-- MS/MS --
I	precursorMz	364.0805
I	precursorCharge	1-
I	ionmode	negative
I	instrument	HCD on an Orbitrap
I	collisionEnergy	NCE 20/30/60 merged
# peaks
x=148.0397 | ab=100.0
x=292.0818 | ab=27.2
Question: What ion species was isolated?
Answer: [M+Cl]-
Question: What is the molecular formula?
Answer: C14H19NO8
Question: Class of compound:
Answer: Organic oxygen compounds > Organooxygen compounds
Question: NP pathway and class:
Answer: Amino acids and Peptides; Amino acid glycosides
Question: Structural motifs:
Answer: alcohol, nitrile, glycoside
Question: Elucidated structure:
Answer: N#CC=C1C=CC(O)C(O)C1OC1OC(CO)C(O)C(O)C1O
Question: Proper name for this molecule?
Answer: Lithospermoside
